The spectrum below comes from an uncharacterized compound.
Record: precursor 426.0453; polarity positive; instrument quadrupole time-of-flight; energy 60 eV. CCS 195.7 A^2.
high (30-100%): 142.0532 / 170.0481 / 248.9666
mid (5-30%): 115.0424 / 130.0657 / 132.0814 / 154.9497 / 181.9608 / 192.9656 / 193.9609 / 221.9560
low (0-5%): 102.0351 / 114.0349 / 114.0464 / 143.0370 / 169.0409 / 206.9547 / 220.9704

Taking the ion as [M+H]+, the neutral mass is 426.0453 - 1.0073 = 425.0380 Da.
Allowing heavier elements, C20H16BrN3O3 fits at +1.2 ppm (RDBE 14).
Key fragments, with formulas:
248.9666 C10H6BrN2O+, loss of C10H11NO2
170.0481 C10H6N2O+, loss of C10H11BrNO2
154.9497 C6H4Br+, loss of C14H13N3O3
142.0532 C9H6N2+, loss of C11H11BrNO3
115.0424 C8H5N+, loss of C12H12BrN2O3
These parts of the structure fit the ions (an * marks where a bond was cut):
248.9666 *C(=O)c1cnn(-c2ccc(Br)cc2)c1
170.0481 *C(=O)c1cnn(-c2ccc(*)cc2)c1
154.9497 *c1ccc(Br)cc1
142.0532 *c1ccc(-n2cc(*)cn2)cc1
The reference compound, O=C(O)C1Cc2ccccc2CN1C(=O)c1cnn(-c2ccc(Br)cc2)c1, has the formula C20H16BrN3O3.
